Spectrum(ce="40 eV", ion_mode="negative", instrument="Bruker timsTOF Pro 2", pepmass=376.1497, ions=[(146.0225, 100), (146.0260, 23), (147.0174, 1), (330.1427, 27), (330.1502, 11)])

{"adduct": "[M+HCOO]-", "formula": "C15H20F3N3O2", "neutral_losses": "CH2O2 (formic acid from the adduct) to 330.1427", "smiles": "CC(C)(CNC(=O)c1ccc(C(F)(F)F)nc1)N1CCOCC1"}
